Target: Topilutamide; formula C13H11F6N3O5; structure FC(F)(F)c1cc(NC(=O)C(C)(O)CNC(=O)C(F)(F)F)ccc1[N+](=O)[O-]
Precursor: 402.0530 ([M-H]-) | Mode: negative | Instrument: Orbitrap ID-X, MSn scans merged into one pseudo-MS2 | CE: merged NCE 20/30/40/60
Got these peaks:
(45.9932,18)(NO2-) (50.0034,6)(C3N-) (65.9984,6)(C3NO-) (68.9956,12)(CF3-) (70.0296,4)(C3H4NO-) (87.0113,8)(C6HN-) (98.0246,6)(C4H4NO2-) (107.0176,5) (126.0195,11)(C5H4NO3-) (155.0187,6)(C7H3F2NO-) (159.0300,6) (175.0247,13)(C7H4F3NO-) (176.0087,3) (196.0221,8)(C6H5F3NO3-) (205.0224,100) (206.0065,8)
